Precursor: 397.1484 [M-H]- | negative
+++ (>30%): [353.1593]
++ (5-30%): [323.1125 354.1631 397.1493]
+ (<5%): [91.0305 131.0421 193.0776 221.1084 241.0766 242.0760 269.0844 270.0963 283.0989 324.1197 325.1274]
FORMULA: C21H20F2N4O2
FRAGMENTS: 353.1593 C20H19F2N4-; 323.1125 C18H13F2N4-
RDBE: 13
SMILES: CCN1CC(=Cc2cn(C)nc2C(F)F)c2nc3ccccc3c(C(=O)O)c2C1
INSTRUMENT: Bruker timsTOF Pro 2
COLLISION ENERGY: 20/40/60 eV combined
CCS: 203.2
